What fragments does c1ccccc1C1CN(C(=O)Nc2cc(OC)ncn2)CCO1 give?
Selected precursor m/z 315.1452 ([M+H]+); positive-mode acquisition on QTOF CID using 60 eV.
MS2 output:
68.0138   99
77.0394   189
91.0551   361
103.0549   402
111.0195   999
118.0658   184
119.0732   161
120.0809   110
128.0560   260
130.0661   136
152.0461   249
